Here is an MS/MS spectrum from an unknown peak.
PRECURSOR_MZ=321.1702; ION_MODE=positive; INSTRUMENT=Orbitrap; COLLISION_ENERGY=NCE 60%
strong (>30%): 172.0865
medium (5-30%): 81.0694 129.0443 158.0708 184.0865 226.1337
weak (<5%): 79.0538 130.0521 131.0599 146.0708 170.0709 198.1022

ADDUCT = [M+H]+
FORMULA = C19H20N4O
SMILES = c1ccc2c(N3CCCC(COc4ccncc4)C3)ncnc2c1
